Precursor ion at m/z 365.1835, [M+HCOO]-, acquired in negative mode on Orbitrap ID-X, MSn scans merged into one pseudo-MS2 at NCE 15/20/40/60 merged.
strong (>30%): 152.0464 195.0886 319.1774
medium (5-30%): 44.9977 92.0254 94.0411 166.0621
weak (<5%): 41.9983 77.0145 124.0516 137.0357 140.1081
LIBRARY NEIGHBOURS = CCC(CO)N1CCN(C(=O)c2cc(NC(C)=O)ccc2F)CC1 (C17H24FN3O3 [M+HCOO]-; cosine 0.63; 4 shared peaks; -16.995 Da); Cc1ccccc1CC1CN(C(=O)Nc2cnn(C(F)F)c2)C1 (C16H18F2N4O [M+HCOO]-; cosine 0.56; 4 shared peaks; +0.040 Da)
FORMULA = C16H24N4O3
PRECURSOR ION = C17H25N4O5-
FRAGMENTS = 319.1774 C16H23N4O3-; 195.0886 C8H11N4O2-; 152.0464 C6H6N3O2-
NEUTRAL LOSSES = CH2O2 (formic acid from the adduct) to 319.1774
RDBE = 7
SMILES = C(CNc1ccnc(C(=O)OC)n1)NC(=O)CC1CCCCC1
